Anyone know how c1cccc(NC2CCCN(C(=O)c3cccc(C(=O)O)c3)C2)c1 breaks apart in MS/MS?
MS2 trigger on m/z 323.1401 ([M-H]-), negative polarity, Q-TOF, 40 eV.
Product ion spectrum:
mass:
77.039, 92.051, 118.066, 120.046, 134.061, 144.046, 146.061, 186.093
I:
10, 100, 4, 15, 18, 4, 8, 13
label:
C6H5-, C6H6N-, C8H8N-, C7H6NO-, C8H8NO-, C9H6NO-, C9H8NO-, C12H12NO-
